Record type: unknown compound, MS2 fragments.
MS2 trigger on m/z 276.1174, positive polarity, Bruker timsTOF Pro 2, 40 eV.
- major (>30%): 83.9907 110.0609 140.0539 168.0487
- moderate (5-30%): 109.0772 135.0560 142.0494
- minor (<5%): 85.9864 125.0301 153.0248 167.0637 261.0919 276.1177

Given [M+H]+, one obtains M = 276.1174 - 1.0073 = 275.1101 Da.
Mass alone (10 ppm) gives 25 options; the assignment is C14H17N3OS, error +3.2 ppm, RDBE 8.
Taking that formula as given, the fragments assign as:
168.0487 C8H10NOS+, loss of C6H8N2
140.0539 C7H10NS+, loss of C7H8N2O
135.0560 C7H7N2O+, loss of C7H11NS
109.0772 C6H9N2+, loss of C8H9NOS
83.9907 C3H2NS+, loss of C11H16N2O
Pieces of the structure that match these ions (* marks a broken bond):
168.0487 *C(=O)c1cnc(C(C)(C)C)s1
140.0539 *c1cnc(C(C)(C)C)s1
135.0560 *C(=O)Nc1ccnc(C)c1
109.0772 *Nc1ccnc(C)c1
The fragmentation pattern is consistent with Cc1cc(NC(=O)c2cnc(C(C)(C)C)s2)ccn1, formula C14H17N3OS.
